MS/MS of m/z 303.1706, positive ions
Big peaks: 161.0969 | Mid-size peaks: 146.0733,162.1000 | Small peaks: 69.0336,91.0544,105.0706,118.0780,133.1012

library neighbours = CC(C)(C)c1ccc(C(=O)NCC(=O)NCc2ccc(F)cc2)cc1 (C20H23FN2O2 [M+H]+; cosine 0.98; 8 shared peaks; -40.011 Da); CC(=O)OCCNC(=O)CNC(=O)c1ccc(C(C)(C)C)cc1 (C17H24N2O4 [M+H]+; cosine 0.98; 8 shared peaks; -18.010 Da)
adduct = [M+H-NH3]+
candidate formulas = C17H25N3O3 (+0.9 ppm), C10H22FN9O2 (+5.7 ppm), C17H28ClF2N (+6.4 ppm), C14H29N3O3S (-9.7 ppm); 16 CHNOPSFCl formulas within 10 ppm
formula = C17H25N3O3
groups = amide; benzene ring
smiles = CC(CC(N)=O)NC(=O)CNC(=O)c1ccc(C(C)(C)C)cc1
instrument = Bruker timsTOF Pro 2
collision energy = 40 eV
ccs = 181.3
